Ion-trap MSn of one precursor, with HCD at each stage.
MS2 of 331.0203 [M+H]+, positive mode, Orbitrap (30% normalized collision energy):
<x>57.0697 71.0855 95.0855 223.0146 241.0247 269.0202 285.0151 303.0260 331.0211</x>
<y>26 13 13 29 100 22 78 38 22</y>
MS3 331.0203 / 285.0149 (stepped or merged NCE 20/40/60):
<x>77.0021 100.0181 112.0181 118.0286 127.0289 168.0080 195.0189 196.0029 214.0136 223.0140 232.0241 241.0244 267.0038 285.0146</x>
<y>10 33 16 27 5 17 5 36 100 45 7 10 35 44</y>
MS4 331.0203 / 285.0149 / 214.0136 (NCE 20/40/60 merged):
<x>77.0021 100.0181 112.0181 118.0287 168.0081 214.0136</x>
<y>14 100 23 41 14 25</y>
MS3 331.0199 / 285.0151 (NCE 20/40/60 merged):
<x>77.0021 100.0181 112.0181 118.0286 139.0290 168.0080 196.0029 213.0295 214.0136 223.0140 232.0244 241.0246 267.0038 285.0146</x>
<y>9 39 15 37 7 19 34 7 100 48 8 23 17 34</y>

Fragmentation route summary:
C14H7N2O8+, minus CH2O2 gives C13H5N2O6+, minus C2HNO2 gives C11H4NO4+
{"formula": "C14H6N2O8", "np_class": "Alkaloids > Nicotinic acid alkaloids > Pyridine alkaloids", "name": "pyrroloquinoline quinone", "smiles": "O=C(O)c1cc(C(=O)O)c2c(n1)C(=O)C(=O)c1cc(C(=O)O)[nH]c1-2", "reported_from": "Theonella swinhoei"}
